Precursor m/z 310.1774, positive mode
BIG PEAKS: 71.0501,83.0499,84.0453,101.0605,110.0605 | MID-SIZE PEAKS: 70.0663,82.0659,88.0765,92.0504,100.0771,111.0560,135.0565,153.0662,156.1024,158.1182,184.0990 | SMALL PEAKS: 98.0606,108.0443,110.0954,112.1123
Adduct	[M+H]+
Formula	C15H23N3O4
Precursor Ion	C15H24N3O4+
Fragments	156.1024 C8H14NO2+; 110.0605 C6H8NO+; 101.0605 C5H9O2+; 88.0765 C4H10NO+; 84.0453 C4H6NO+; 83.0499 C5H7O+; 71.0501 C4H7O+; 70.0663 C4H8N+
Diagnostic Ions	100.0771 = methylene-morpholinium
Groups	urea, morpholine
Smiles	CCc1noc(C)c1NC(=O)N1CC(C)OC2(CCOC2)C1
Instrument	Bruker timsTOF Pro 2
Collision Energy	40 eV
